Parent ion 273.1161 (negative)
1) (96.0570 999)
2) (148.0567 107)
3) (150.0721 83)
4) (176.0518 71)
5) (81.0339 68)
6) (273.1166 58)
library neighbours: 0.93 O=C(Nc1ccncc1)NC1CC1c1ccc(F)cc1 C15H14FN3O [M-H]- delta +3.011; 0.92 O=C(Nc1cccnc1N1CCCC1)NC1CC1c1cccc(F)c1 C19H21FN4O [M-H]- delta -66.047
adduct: [M-H]-
formula: C14H15FN4O
precursor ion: C14H14FN4O-
fragments: 176.0518 C10H7FNO-; 150.0721 C9H9FN-; 148.0567 C9H7FN-; 96.0570 C4H6N3-
smiles: Cn1nccc1NC(=O)NC1CC1c1ccc(F)cc1
instrument: Bruker timsTOF Pro 2
collision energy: 20 eV
ccs: 167.8
